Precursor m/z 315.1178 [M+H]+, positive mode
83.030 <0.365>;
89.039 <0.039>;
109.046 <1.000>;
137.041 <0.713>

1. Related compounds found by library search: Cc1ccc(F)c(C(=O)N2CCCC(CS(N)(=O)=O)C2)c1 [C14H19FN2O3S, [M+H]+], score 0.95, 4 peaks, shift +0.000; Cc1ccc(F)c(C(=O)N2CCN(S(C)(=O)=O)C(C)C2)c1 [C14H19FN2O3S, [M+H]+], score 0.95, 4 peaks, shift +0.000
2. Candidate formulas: C14H19FN2O3S (+1.5 ppm), C12H21F2O5P (+3.4 ppm), C11H23O8P (-8.1 ppm); 50 CHNOPSFCl formulas within 10 ppm
3. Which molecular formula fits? C14H19FN2O3S
4. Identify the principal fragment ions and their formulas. 137.041 C8H6FO+; 109.046 C7H6F+; 89.039 C7H5+
5. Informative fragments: 109.046 = fluorobenzyl
6. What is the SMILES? Cc1ccc(C(=O)N2CCN(S(C)(=O)=O)C(C)C2)c(F)c1
7. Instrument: Bruker timsTOF Pro 2
8. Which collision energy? 60 eV
9. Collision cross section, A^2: 164.9
